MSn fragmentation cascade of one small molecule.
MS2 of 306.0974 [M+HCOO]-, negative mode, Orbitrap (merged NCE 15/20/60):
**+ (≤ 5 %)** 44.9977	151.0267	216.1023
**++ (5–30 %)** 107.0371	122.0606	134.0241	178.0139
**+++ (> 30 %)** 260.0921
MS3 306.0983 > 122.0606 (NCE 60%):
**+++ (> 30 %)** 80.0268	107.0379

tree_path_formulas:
C15H16NO6- -(C8H8O5)-> C7H8NO-
- What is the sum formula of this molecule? C14H15NO4
- Elucidated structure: COc1cc(NC(=O)C2CC=CC2)ccc1C(=O)O
- Identity: 4-(cyclopent-3-ene-1-amido)-2-methoxybenzoic acid
